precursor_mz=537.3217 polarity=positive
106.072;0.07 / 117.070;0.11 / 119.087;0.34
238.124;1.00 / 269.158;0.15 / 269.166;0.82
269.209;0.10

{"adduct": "[2M+H]+", "formula": "C17H20N2O", "smiles": "CNC(=O)c1ccc(NCc2ccc(C)c(C)c2)cc1", "instrument": "Bruker timsTOF Pro 2", "collision_energy": "stepped 20/40/60 eV", "ccs": "224.5"}
